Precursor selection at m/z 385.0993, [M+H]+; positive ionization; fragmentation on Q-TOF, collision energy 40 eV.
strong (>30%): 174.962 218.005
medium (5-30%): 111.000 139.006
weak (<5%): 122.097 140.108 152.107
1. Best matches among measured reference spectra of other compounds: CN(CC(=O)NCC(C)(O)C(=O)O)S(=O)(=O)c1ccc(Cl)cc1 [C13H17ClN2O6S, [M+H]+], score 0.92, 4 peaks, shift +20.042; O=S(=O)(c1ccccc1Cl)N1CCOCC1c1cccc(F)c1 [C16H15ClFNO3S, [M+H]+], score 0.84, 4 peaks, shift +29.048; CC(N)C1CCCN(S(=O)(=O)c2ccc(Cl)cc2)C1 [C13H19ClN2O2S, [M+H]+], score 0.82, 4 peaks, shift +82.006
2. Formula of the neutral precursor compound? C17H21ClN2O4S
3. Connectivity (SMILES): CN(CC(=O)N1CC2C3CCC(O3)C2C1)S(=O)(=O)c1ccc(Cl)cc1
